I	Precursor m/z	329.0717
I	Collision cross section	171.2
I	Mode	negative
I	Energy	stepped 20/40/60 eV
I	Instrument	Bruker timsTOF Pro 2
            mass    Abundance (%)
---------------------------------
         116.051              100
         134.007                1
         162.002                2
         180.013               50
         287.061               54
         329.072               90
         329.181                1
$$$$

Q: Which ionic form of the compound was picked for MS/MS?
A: [M-H]-
Q: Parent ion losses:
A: C2H2O (ketene) to 287.061
Q: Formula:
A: C15H14N4O3S
Q: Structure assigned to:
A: N-[3-(5-cyano-2-methylbenzenesulfonamido)pyridin-2-yl]acetamide
Q: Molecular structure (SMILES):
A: CC(=O)Nc1ncccc1NS(=O)(=O)c1cc(C#N)ccc1C
